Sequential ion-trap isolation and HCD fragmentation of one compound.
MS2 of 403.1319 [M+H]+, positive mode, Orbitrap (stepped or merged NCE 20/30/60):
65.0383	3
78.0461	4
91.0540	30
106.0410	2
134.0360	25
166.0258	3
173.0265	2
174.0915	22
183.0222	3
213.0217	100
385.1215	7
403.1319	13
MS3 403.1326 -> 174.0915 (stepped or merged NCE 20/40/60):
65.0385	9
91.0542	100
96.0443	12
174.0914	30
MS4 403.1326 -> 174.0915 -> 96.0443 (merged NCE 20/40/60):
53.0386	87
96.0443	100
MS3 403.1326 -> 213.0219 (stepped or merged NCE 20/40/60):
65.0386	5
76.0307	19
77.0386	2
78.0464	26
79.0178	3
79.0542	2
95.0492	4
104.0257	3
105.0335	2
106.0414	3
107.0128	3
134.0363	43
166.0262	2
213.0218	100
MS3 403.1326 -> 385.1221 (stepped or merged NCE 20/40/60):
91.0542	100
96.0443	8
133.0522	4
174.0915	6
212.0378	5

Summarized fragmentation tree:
C20H23N2O5S+ -(C9H11NO4S)-> C11H12NO+ -(C6H6)-> C5H6NO+
C20H23N2O5S+ -(C11H14N2O)-> C9H9O4S+
C20H23N2O5S+ -(H2O)-> C20H21N2O4S+
formula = C20H22N2O5S
smiles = COc1ccc(S(C)(=O)=O)cc1C(=O)NC1CCN(Cc2ccccc2)C1=O
